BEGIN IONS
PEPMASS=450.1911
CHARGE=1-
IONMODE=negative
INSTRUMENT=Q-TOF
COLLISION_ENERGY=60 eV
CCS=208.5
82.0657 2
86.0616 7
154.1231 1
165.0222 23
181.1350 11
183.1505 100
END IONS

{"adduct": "[M+HCOO]-", "formula": "C20H28ClN5O2", "rdbe": "9", "name": "3-(butanamidomethyl)-N-[(7-chloro-1-methyl-1H-1,3-benzodiazol-2-yl)methyl]piperidine-1-carboxamide", "smiles": "N(Cc1nc2cccc(Cl)c2n1C)C(=O)N1CCCC(CNC(=O)CCC)C1"}
